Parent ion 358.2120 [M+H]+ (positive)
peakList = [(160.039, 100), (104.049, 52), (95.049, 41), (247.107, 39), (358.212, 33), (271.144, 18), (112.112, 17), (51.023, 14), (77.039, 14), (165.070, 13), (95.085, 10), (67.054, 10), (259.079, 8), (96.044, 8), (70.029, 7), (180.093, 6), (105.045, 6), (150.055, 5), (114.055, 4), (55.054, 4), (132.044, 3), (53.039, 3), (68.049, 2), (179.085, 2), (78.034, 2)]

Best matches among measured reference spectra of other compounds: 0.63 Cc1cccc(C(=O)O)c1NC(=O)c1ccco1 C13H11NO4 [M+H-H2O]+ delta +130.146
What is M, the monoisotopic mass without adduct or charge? 357.2052
Determine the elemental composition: C20H27N3O3
Formula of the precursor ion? C20H28N3O3+
Precursor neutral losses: C4H9NO (morpholine) to 271.144
In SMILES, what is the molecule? Cc1cc(C(=O)N2CCOCC2)ccc1NC(=O)N1CCC(C2CC2)C1
Instrument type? Orbitrap ID-X, MSn scans merged into one pseudo-MS2
Energy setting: merged NCE 20/30/40/60
